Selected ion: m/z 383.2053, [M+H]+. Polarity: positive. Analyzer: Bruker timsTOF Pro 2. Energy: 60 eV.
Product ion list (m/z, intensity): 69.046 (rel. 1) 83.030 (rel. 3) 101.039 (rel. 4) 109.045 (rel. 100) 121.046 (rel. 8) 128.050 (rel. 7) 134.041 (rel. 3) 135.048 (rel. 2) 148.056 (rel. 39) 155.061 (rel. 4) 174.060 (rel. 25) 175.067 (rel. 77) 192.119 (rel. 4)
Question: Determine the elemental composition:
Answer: C22H24F2N4
Question: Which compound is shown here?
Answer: N-[(4-fluorophenyl)(1H-imidazol-2-yl)methyl]-1-[(4-fluorophenyl)methyl]piperidin-4-amine
Question: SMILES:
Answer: Fc1ccc(CN2CCC(NC(c3ccc(F)cc3)c3ncc[nH]3)CC2)cc1
